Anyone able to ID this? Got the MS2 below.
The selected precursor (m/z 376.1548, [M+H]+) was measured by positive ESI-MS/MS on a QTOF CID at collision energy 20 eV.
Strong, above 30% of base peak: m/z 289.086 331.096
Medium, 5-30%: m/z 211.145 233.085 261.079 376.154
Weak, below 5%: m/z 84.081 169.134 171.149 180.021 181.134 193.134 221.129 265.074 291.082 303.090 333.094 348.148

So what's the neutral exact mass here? 375.1462
Proposed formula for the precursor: C18H23ClN5O2+
Top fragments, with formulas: 331.096 C16H16ClN4O2+; 289.086 C14H14ClN4O+; 169.134 C9H17N2O+
Calculated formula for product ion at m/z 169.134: C9H17N2O+
Determine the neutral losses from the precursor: C2H7N (dimethylamine or ethylamine) to 331.096
What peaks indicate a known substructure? 84.081 = tetrahydropyridinium (piperidine type)
Give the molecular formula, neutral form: C18H22ClN5O2
Total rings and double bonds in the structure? 10
Please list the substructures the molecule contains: amide, benzene ring, piperidine, aryl chloride
Name: 2-{1-[1-(3-chlorophenyl)-1H-1,2,3-triazole-4-carbonyl]piperidin-2-yl}-N-ethylacetamide
Canonical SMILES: CCNC(=O)CC1CCCCN1C(=O)c1cn(-c2cccc(Cl)c2)nn1
